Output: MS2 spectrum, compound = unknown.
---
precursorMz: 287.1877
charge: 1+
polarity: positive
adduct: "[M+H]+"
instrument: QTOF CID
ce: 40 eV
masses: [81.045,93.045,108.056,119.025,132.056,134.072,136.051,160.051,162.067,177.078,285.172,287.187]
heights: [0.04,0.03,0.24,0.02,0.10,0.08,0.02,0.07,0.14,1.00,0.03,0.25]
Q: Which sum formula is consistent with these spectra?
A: C16H22N4O
Q: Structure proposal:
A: Cc1nnc2ccc(C(=O)NC3C(C)CCCC3C)cn12
